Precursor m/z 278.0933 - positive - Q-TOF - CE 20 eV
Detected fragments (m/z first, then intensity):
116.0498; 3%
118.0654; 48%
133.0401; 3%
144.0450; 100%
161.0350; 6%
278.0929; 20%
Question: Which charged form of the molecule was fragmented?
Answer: [M+H]+
Question: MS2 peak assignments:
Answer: 161.0350 C8H5N2O2+; 144.0450 C9H6NO+; 118.0654 C8H8N+
Question: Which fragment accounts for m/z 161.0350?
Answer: C8H5N2O2+
Question: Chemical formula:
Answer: C16H11N3O2
Question: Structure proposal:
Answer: c1cc(C(=O)Nc2cc(C#N)ccc2O)cc2cc[nH]c12
